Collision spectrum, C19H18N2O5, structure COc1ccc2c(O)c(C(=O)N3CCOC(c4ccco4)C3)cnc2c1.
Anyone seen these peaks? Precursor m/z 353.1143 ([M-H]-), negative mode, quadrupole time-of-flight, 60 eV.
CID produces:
130.0296 (90, C8H4NO-), 131.0375 (83, C8H5NO-), 142.0298 (26, C9H4NO-), 145.0531 (10, C9H7NO-), 159.0324 (68, C9H5NO2-), 172.0403 (19, C10H6NO2-), 173.0482 (13, C10H7NO2-), 186.0214 (100, C10H4NO3-), 198.0441 (21, C11H6N2O2-), 226.0388 (27, C12H6N2O3-), 241.0627 (56, C13H9N2O3-), 307.0726 (9, C17H11N2O4-)
CCS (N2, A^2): 186.6
